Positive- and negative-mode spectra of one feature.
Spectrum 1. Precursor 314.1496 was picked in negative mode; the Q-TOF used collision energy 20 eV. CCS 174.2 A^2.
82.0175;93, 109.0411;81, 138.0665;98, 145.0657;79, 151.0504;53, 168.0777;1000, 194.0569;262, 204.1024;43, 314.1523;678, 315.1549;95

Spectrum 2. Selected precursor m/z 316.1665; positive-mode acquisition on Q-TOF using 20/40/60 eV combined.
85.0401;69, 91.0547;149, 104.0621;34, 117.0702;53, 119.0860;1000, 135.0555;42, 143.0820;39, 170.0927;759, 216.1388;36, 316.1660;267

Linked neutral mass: 315.1569 from 314.1496 as [M-H]-, 315.1592 from 316.1665 as [M+H]+
Q: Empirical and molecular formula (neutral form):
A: C17H21N3O3
Q: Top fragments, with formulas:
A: from the [M+H]+ precursor, 170.0927 C7H12N3O2+; 119.0860 C9H11+; 117.0702 C9H9+; 91.0547 C7H7+; 85.0401 C3H5N2O+
Q: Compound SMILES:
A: Cc1ccc(C)c(CC(=O)NC2COCC2Oc2cn[nH]c2)c1
